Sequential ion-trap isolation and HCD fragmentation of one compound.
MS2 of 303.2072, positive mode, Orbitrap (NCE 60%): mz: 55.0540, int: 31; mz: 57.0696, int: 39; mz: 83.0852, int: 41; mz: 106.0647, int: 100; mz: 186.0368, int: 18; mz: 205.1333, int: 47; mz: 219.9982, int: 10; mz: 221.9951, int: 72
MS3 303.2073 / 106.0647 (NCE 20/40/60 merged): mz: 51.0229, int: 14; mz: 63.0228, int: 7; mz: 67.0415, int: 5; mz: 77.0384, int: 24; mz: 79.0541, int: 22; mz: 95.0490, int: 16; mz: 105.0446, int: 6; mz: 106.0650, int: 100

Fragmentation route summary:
C18H27N2O2+, minus C11H19NO2 gives C7H8N+
Which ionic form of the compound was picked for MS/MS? [M+H]+. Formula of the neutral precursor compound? C18H26N2O2. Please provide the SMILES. Cc1cc(NC(=O)CC(C)(C)C)ccc1N1CCCCC1=O.
